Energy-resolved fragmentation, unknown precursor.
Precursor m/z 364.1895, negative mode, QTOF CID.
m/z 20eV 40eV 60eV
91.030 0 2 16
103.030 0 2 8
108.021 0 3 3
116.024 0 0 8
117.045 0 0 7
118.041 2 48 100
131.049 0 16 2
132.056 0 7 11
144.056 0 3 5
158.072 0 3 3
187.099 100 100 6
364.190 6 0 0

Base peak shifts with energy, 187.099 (C10H11N4-) first, then 118.041 (C6H4N3-) at the top of the ramp.
- State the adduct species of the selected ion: [M-H]-
- Major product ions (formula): 187.099 C10H11N4-, 132.056 C7H6N3-, 118.041 C6H4N3-, 91.030 C5H3N2-
- Give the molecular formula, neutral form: C19H23N7O
- Translate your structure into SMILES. CC(C1CC1)n1cc(NC(=O)N2CCN(c3ccc(C#N)cn3)CC2)cn1
